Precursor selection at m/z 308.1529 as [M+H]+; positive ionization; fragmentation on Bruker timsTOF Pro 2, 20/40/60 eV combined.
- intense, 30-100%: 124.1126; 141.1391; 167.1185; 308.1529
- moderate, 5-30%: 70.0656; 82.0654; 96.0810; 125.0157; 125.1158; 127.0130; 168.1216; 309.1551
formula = C16H22ClN3O
smiles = O=C(NCc1ccccc1Cl)NC1CCN(C2CC2)CC1
